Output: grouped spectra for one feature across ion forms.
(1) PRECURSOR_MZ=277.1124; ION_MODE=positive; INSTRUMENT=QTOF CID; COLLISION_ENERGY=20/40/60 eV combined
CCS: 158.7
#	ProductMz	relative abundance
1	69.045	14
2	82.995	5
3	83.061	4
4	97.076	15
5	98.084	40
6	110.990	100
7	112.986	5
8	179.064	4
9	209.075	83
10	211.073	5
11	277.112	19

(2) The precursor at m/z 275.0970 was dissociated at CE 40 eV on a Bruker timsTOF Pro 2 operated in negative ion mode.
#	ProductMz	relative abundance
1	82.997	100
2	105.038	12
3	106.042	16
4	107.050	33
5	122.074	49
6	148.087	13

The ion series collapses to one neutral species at 276.1051 from 277.1124 as [M+H]+; 276.1043 from 275.0970 as [M-H]-.
Formula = C13H16N4OS
Fragments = from the [M-H]- precursor, 148.087 C8H10N3-, 122.074 C6H8N3-, 106.042 C5H4N3-, 82.997 C4H3S-
Smiles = CN1CCN(C(=O)c2cccs2)CC1c1ncc[nH]1
